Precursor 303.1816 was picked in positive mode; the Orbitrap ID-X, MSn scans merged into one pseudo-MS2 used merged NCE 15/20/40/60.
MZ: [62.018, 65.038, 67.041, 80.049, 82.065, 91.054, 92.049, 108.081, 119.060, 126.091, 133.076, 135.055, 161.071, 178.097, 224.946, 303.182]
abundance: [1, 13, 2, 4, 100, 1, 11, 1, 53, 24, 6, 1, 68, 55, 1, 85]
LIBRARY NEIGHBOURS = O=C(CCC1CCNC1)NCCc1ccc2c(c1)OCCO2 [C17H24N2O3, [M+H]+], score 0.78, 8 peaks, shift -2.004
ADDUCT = [M+H]+
CANDIDATE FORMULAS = C16H22N4O2 (+0.2 ppm), C16H30OS2 (+1.7 ppm), C11H25F3N4S (-2.9 ppm), C13H23FN4O3 (-3.6 ppm), C15H26O6 (+4.6 ppm); 10 CHNOPSFCl formulas within 5 ppm
FORMULA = C16H22N4O2
FRAGMENTS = 178.097 C9H12N3O+; 161.071 C9H9N2O+; 126.091 C7H12NO+; 119.060 C7H7N2+; 82.065 C5H8N+
SMILES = O=C(CCC1CCNC1)NCCn1c(=O)[nH]c2ccccc21
